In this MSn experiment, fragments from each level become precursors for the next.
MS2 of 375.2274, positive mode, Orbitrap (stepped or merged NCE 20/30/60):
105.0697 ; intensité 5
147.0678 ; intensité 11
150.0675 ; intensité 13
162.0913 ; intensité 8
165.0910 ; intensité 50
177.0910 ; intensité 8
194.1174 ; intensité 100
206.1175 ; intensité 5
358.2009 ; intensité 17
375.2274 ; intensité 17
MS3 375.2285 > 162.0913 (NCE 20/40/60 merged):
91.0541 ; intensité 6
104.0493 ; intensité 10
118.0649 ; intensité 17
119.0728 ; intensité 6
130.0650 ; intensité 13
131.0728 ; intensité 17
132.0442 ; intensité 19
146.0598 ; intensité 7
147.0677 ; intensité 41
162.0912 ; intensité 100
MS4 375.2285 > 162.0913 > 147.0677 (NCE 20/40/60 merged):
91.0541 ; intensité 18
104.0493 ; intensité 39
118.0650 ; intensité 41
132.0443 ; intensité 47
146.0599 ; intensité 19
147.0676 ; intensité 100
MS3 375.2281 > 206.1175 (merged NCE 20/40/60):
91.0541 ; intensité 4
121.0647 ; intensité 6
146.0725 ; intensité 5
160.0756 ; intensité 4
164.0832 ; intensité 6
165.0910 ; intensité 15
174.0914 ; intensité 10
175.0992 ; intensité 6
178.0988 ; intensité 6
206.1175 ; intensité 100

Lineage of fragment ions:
C21H31N2O4+ -(C11H19NO3)-> C10H12NO+ -(CH3)-> C9H9NO+
What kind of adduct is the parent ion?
[M+H]+
Deduce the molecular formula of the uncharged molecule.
C21H30N2O4
Which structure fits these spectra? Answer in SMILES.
COc1cc(CCN)c(Cc2cc(OC)c(OC)cc2CCN)cc1OC
